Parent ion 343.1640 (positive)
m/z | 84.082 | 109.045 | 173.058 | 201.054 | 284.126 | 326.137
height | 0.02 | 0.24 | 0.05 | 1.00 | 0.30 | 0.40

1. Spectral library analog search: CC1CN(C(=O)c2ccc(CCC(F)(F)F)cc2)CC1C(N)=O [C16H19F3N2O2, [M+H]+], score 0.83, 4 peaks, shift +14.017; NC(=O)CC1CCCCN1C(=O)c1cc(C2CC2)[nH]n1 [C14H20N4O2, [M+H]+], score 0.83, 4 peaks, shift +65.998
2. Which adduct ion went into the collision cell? [M+H]+
3. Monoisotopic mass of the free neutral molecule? 342.1555
4. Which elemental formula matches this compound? C17H21F3N2O2
5. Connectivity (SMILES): NC(=O)CC1CCCCN1C(=O)c1ccc(CCC(F)(F)F)cc1
6. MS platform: Bruker timsTOF Pro 2
7. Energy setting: stepped 20/40/60 eV
8. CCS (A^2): 179.6
